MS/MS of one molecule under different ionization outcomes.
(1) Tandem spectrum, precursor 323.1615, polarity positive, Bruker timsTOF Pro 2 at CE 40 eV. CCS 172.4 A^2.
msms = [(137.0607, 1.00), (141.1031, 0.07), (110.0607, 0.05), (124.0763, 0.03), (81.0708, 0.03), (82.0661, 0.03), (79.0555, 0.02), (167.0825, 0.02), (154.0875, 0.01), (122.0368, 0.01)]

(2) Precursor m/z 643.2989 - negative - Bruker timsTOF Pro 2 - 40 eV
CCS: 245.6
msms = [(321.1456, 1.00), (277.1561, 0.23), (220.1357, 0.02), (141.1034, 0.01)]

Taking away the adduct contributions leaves 322.1542 from 323.1615 as [M+H]+, 322.1531 from 643.2989 as [2M-H]-.
FORMULA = C16H22N2O5
FRAGMENTS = from the [M+H]+ precursor, 141.1031 C7H13N2O+, 137.0607 C8H9O2+, 124.0763 C7H10NO+, 110.0607 C6H8NO+, 81.0708 C6H9+
SMILES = CCc1oc(C(=O)N2CC(C(=O)NC)CCC2C(=O)O)cc1C
